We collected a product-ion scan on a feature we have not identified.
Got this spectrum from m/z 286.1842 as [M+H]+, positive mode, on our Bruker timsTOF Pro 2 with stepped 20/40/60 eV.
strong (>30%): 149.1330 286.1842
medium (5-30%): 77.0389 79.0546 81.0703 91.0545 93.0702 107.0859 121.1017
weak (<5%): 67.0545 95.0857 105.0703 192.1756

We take [M+H]+, so the intact neutral weighs 286.1842 - 1.0073 = 285.1769 Da.
Taking C15H27NO2S from the 7 candidates at 10 ppm (+2.4 ppm error, RDBE 3).
How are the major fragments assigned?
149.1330 C11H17+, loss of C4H11NO2S
121.1017 C9H13+, loss of C6H15NO2S
107.0859 C8H11+, loss of C7H17NO2S
93.0702 C7H9+, loss of C8H19NO2S
81.0703 C6H9+, loss of C9H19NO2S
79.0546 C6H7+, loss of C9H21NO2S
With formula C15H27NO2S, the structure that explains the spectrum is CN(CCS(C)(=O)=O)CC12CC3CC(CC(C3)C1)C2.
Remember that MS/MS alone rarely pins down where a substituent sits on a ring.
